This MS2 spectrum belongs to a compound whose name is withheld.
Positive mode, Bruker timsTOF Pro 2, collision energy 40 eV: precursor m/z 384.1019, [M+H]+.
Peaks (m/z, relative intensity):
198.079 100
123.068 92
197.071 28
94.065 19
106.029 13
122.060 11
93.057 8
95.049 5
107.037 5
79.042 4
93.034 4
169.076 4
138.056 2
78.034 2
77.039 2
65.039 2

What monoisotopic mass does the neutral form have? 383.0940
What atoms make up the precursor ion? C19H18N3O4S+
m/z 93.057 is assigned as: C6H7N+
Formula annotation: C19H17N3O4S
Resolved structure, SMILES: c1cc(S(=O)(=O)Nc2cccc(OC)c2)ccc1NC(=O)c1ccncc1
